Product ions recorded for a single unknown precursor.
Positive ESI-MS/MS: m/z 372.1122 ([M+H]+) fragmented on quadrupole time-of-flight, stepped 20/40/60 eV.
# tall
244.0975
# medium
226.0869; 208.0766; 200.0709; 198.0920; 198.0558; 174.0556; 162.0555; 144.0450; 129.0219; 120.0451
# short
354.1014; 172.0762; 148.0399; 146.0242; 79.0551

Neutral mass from [M+H]+: 372.1122 - 1.0073 = 371.1049 Da.
Mass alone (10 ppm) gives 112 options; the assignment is C19H18ClN3O3, error +3.4 ppm, RDBE 12.
Assign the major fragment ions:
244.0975 C14H14NO3+, loss of C5H5ClN2
226.0869 C14H12NO2+, loss of C5H7ClN2O
174.0556 C10H8NO2+, loss of C9H11ClN2O
162.0555 C9H8NO2+, loss of C10H11ClN2O
129.0219 C5H6ClN2+, loss of C14H13NO3
Likely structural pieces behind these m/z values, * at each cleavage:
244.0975 *C(=O)c1ccccc1NC(=O)C1CC2CCC1O2
129.0219 *Nc1ccc(Cl)cn1
With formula C19H18ClN3O3, the structure that explains the spectrum is O=C(Nc1ccc(Cl)cn1)c1ccccc1NC(=O)C1CC2CCC1O2.
